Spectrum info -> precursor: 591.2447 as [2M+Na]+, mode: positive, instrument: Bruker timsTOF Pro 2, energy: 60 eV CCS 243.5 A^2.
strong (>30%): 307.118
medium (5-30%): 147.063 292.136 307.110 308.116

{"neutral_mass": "284.1273", "formula": "C15H16N4O2", "fragments": "307.118 C15H16N4NaO2+"}
